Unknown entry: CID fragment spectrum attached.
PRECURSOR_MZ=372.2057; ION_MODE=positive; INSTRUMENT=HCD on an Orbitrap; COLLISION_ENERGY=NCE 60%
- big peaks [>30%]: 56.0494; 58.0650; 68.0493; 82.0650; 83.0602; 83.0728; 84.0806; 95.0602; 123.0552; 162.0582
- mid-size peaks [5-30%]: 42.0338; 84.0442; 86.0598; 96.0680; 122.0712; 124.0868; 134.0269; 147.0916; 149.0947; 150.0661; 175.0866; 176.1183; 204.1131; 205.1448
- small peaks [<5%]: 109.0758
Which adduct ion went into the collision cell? [M+H]+
Formula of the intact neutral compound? C16H29N5O3S
Tentative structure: n1cc(C(C(=O)N2CCC(N(CC)S(C)(=O)=O)CC2)N(C)C)n(C)c1
